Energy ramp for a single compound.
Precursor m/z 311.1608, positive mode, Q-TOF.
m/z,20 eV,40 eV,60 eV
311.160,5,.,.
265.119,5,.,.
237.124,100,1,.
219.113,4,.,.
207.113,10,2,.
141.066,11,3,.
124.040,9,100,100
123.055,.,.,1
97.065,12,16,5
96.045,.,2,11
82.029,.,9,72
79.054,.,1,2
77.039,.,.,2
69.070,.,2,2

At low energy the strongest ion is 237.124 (C12H17N2O3+), but at high energy 124.040 (C6H6NO2+) outgrows it.
What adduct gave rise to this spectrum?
[M+H]+
What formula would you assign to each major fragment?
237.124 C12H17N2O3+, 141.066 C6H9N2O2+, 124.040 C6H6NO2+, 97.065 C6H9O+, 96.045 C5H6NO+, 82.029 C4H4NO+
From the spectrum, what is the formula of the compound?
C15H22N2O5
Please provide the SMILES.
CCOC(=O)C(NC(=O)c1nc(C)oc1C)C1CCOCC1
